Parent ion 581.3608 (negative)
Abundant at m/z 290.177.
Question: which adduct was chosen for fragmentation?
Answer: [2M-H]-
Question: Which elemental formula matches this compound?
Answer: C17H25NO3
Question: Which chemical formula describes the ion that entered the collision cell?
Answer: C34H49N2O6-
Question: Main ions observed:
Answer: 290.177 C17H24NO3-
Question: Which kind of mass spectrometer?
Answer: Bruker timsTOF Pro 2
Question: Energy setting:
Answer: 20 eV
Question: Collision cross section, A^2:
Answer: 247.1
